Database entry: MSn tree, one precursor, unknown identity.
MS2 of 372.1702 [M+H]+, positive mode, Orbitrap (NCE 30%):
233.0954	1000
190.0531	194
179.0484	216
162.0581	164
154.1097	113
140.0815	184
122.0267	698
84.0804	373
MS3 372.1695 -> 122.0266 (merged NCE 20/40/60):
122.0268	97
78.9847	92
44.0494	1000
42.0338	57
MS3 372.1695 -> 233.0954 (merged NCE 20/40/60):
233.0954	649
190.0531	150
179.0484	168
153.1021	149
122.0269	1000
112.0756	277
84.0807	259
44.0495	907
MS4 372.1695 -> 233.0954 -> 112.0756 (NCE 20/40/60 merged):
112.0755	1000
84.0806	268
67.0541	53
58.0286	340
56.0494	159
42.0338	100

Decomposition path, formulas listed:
C15H26N5O4S+ -(C12H18N4O2)-> C3H8NO2S+
C15H26N5O4S+ -(C6H9N3O)-> C9H17N2O3S+ -(C3H7NO2S)-> C6H10NO+
Formula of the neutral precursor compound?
C15H25N5O4S
SMILES:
CN(C)c1nccnc1OC1CCCN(C(=O)CN(C)S(C)(=O)=O)C1
